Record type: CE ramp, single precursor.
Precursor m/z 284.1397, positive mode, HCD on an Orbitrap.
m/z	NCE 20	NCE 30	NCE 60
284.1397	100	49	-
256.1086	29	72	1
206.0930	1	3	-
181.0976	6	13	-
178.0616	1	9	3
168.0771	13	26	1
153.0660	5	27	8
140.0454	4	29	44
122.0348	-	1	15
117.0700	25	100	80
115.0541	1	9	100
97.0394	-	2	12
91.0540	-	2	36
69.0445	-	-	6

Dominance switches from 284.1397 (C16H18N3O2+) to 115.0541 (C9H7+) across the collision energy range.
By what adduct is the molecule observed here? [M+H]+. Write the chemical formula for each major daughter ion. 256.1086 C14H14N3O2+, 168.0771 C7H10N3O2+, 153.0660 C7H9N2O2+, 140.0454 C5H6N3O2+, 122.0348 C5H4N3O+, 117.0700 C9H9+, 115.0541 C9H7+, 97.0394 C4H5N2O+. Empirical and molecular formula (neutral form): C16H17N3O2. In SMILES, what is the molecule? CCOC(=O)c1cnc(NC2(c3ccccc3)CC2)nc1.
